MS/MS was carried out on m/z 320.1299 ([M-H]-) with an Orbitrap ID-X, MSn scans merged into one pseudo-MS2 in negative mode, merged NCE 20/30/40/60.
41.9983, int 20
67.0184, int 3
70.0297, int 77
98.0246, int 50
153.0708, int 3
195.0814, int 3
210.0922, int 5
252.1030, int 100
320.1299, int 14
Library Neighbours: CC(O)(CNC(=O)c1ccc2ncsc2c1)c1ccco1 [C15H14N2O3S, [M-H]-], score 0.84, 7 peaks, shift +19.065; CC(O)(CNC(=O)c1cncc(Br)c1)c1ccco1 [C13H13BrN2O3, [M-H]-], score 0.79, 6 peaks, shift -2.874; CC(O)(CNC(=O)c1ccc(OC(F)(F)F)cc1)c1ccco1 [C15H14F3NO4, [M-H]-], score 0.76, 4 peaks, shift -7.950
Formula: C20H19NO3
Smiles: CC(O)(CNC(=O)c1ccc(-c2ccccc2)cc1)c1ccco1
